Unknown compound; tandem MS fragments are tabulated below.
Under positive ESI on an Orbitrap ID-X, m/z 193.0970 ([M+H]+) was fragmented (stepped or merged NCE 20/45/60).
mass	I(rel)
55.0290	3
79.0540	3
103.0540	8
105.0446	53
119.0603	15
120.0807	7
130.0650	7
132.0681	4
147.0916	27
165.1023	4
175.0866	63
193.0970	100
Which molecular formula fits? C10H12N2O2. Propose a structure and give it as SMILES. Nc1nc2c(cc1C(=O)O)CCCC2. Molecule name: 2-amino-5,6,7,8-tetrahydroquinoline-3-carboxylic acid.
